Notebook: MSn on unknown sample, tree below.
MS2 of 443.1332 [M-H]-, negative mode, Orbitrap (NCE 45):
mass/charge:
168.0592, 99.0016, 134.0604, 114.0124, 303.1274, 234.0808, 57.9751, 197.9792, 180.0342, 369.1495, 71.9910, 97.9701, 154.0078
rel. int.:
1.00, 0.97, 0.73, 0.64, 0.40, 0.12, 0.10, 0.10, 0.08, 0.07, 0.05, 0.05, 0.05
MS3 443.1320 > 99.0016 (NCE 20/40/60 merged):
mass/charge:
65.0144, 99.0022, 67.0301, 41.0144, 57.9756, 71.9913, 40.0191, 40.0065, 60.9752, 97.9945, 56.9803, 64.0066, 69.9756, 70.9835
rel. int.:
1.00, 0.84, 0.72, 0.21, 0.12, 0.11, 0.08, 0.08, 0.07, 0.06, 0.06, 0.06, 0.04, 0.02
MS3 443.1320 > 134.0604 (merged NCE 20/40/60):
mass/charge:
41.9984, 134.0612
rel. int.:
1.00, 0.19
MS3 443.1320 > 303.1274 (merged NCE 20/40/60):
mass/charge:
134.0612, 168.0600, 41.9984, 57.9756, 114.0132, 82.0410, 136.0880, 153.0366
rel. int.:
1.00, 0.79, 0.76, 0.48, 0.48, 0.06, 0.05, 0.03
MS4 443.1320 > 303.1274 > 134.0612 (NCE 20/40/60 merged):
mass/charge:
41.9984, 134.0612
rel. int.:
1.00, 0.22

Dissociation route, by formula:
C20H23N6O2S2- -(C17H20N4O2S)-> C3H3N2S-
C20H23N6O2S2- -(C12H15N5OS2)-> C8H8NO-
C20H23N6O2S2- -(C5H4N2OS)-> C15H19N4OS- -(C7H11N3S)-> C8H8NO-
formula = C20H24N6O2S2
smiles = Cc1cccc(C(=O)NC(c2nnc(SCC(=O)Nc3nccs3)n2C)C(C)C)c1
